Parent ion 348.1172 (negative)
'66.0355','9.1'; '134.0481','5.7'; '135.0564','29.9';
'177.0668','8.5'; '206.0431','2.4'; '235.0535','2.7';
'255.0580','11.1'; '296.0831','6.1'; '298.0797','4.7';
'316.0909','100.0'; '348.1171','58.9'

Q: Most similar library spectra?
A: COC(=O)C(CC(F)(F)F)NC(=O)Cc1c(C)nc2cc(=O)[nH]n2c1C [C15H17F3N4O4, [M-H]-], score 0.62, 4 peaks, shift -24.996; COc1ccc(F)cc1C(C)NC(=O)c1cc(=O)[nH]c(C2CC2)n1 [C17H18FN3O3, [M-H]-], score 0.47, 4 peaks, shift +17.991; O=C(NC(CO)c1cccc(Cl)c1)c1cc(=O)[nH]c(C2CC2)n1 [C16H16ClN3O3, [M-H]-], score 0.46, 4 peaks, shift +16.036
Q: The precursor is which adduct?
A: [M-H]-
Q: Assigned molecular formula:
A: C17H17F2N3O3
Q: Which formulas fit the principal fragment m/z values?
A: 316.0909 C16H12F2N3O2-, 298.0797 C16H10F2N3O-, 296.0831 C16H11FN3O2-, 177.0668 C9H9N2O2-, 135.0564 C7H7N2O-, 134.0481 C7H6N2O-
Q: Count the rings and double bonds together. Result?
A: 10
Q: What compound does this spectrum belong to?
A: 2-cyclopropyl-N-[1-(3,4-difluorophenyl)-2-methoxyethyl]-6-oxo-1,6-dihydropyrimidine-4-carboxamide
Q: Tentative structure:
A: COCC(NC(=O)c1cc(=O)[nH]c(C2CC2)n1)c1ccc(F)c(F)c1
Q: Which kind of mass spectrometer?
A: Bruker timsTOF Pro 2
Q: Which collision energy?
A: 20/40/60 eV combined
Q: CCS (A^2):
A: 188.5
